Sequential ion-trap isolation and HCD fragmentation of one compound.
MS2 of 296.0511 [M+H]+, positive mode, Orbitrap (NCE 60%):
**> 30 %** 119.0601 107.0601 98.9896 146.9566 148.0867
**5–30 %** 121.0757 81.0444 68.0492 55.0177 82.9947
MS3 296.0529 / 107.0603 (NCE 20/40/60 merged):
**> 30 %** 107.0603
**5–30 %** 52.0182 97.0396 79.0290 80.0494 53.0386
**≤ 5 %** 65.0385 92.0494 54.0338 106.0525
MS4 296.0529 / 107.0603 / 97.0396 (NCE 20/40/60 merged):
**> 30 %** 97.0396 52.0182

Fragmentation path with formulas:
C12H14N3O2S2+, minus C6H7NO2S2 gives C6H7N2+
{"formula": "C12H13N3O2S2", "smiles": "N1(S(=O)(=O)c2cccs2)CCC(c2cnccn2)C1"}
